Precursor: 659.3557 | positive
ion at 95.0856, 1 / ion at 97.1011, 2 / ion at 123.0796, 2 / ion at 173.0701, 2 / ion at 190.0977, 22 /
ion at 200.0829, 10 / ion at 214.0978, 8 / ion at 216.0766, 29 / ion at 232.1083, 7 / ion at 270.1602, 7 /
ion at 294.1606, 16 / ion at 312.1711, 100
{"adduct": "[2M+H]+", "formula": "C18H23N3O3", "smiles": "C1CCCC(O)(CC(=O)Nc2cccc(-n3c(C)c[nH]c3=O)c2)C1", "instrument": "Bruker timsTOF Pro 2", "collision_energy": "60 eV", "ccs": "268.8"}
